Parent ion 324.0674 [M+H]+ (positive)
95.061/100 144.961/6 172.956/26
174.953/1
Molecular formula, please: C15H15Cl2N3O
The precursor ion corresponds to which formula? C15H16Cl2N3O+
Q: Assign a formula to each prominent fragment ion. 172.956 C7H3Cl2O+; 144.961 C6H3Cl2+; 95.061 C5H7N2+
Give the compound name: 3,5-dichloro-N-cyclopropyl-N-[(1-methyl-1H-imidazol-2-yl)methyl]benzamide
Canonical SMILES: Cn1ccnc1CN(C(=O)c1cc(Cl)cc(Cl)c1)C1CC1
Which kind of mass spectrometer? Bruker timsTOF Pro 2
Which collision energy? 40 eV
CCS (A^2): 175.6
